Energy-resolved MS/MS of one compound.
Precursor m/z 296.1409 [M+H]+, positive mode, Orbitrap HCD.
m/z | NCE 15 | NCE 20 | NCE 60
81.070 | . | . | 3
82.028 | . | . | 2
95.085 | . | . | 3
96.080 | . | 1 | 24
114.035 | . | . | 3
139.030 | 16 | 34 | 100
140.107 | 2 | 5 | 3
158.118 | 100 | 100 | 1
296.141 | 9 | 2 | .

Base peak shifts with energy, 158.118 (C8H16NO2+) first, then 139.030 (C6H4FN2O+) at the top of the ramp.
Fragments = 158.118 C8H16NO2+, 139.030 C6H4FN2O+, 96.080 C6H10N+
Formula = C14H18FN3O3
Smiles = O=C(O)CCC1CCCN(C(=O)Nc2cncc(F)c2)C1
